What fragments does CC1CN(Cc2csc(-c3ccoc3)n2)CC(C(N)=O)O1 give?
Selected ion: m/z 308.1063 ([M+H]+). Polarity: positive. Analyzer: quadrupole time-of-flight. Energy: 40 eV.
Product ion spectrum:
S (> 30 %):
164.0172
M (5–30 %):
166.0132 94.0285 70.9950
W (≤ 5 %):
178.0324 166.0298
CCS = 165.2
